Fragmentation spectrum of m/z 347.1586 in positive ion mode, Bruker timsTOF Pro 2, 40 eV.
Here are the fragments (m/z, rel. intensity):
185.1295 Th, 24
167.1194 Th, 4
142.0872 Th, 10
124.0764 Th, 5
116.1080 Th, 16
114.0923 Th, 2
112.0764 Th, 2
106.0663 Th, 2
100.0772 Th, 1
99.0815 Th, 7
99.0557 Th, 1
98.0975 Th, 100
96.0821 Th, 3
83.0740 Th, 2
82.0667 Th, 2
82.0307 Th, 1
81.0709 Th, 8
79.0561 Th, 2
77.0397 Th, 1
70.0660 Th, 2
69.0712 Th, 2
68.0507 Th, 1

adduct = [M+H]+
formula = C16H21F3N2O3
smiles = CC(O)C1CCN(C(=O)NCCOc2ccc(C(F)(F)F)cc2)C1
